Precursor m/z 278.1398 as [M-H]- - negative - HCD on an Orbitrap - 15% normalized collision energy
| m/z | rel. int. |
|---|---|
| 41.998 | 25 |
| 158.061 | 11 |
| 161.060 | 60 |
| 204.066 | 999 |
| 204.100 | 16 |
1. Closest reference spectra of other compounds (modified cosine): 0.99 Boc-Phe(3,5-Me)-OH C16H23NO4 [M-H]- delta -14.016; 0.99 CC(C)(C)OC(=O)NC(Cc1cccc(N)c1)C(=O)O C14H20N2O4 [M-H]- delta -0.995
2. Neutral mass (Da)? 279.1471
3. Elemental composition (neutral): C15H21NO4
4. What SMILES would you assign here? Cc1ccc(CC(NC(=O)OC(C)(C)C)C(=O)O)cc1
